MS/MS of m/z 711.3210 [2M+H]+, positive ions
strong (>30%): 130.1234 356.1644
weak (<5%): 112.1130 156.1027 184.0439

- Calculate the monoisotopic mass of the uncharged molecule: 355.1566
- What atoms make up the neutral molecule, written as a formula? C16H25N3O4S
- What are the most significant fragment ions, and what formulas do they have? 156.1027 C8H14NO2+, 130.1234 C7H16NO+
- Name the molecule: 2-ethyl-N-[(3-methanesulfonamidophenyl)methyl]-6-methylmorpholine-4-carboxamide
- Enter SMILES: CCC1CN(C(=O)NCc2cccc(NS(C)(=O)=O)c2)CC(C)O1
- Instrument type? Bruker timsTOF Pro 2
- CE: 40 eV
- Collision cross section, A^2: 248.9
